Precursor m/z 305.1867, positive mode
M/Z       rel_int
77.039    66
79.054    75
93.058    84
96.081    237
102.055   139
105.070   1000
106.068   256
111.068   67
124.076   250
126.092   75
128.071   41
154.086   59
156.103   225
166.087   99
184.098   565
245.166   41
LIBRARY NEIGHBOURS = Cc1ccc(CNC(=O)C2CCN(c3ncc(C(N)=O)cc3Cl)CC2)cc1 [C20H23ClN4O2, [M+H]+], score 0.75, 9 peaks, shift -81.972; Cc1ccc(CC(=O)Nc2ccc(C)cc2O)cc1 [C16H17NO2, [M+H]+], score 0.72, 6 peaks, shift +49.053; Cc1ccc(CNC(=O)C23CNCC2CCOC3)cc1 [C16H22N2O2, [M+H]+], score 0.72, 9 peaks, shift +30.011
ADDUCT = [M+H]+
FORMULA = C17H24N2O3
FRAGMENTS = 184.098 C9H14NO3+, 124.076 C7H10NO+, 105.070 C8H9+
DIAGNOSTIC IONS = 77.039 = phenyl
RDBE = 7
SMILES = COC(=O)CN1CCC(C(=O)NCc2ccc(C)cc2)CC1
NAME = methyl 2-(4-{[(4-methylphenyl)methyl]carbamoyl}piperidin-1-yl)acetate
INSTRUMENT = Bruker timsTOF Pro 2
COLLISION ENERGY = 40 eV
CCS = 178.9
